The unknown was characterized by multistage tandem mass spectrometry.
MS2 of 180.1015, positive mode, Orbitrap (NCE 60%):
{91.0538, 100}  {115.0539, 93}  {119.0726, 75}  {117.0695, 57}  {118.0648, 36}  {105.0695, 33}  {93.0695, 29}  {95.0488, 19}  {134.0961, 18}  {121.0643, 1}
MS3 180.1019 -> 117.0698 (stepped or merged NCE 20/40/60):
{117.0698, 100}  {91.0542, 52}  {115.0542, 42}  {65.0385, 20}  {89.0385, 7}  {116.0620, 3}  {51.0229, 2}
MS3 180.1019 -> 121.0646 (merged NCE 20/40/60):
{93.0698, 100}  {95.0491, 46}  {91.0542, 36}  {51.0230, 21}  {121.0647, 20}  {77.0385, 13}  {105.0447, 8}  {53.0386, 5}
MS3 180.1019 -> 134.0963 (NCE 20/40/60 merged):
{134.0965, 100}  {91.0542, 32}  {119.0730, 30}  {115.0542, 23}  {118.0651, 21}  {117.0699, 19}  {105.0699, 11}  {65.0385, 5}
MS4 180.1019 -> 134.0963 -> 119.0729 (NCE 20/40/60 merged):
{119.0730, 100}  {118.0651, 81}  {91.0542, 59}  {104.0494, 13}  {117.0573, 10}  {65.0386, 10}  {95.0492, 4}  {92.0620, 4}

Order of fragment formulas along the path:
C10H14NO2+ -(CH5NO2)-> C9H9+
C10H14NO2+ -(C2H5NO)-> C8H9O+
C10H14NO2+ -(CH2O2)-> C9H12N+ -(CH3)-> C8H9N+
What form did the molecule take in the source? [M+H]+. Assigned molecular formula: C10H13NO2. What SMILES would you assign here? Cc1ccc(CC(N)C(=O)O)cc1.
